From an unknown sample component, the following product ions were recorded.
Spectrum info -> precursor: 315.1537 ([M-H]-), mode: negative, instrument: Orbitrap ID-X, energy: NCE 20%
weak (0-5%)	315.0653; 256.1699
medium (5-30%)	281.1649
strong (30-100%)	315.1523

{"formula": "C18H24N2OS", "smiles": "CC(C)(C)c1cc(C=C(C#N)C(N)=S)cc(C(C)(C)C)c1O", "name": "Tyrphostin AG 879"}
